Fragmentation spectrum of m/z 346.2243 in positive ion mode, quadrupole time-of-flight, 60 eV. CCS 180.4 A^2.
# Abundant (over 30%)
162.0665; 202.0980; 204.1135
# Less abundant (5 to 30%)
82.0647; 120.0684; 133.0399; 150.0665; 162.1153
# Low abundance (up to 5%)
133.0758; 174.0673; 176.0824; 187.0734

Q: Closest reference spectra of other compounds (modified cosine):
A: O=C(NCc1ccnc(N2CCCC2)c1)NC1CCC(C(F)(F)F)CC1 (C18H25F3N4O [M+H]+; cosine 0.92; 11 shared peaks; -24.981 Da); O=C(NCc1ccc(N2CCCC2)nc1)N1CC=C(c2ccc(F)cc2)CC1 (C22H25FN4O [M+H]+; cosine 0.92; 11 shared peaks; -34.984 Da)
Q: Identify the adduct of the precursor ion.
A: [M+H]+
Q: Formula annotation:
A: C18H27N5O2
Q: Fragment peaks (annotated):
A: 204.1135 C11H14N3O+, 202.0980 C11H12N3O+, 162.0665 C8H8N3O+
Q: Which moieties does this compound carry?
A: amide; urea; pyridine; piperidine; pyrrolidine
Q: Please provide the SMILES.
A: NC(=O)CC1CCN(C(=O)NCc2ccnc(N3CCCC3)c2)CC1
